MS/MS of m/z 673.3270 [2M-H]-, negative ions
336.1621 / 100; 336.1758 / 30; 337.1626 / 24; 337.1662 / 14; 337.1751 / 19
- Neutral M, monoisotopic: 337.1678
- Write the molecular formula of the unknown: C21H23NO3
- Fragment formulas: 336.1621 C21H22NO3-
- MS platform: Bruker timsTOF Pro 2
- Which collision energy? 20 eV
- CCS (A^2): 260.6
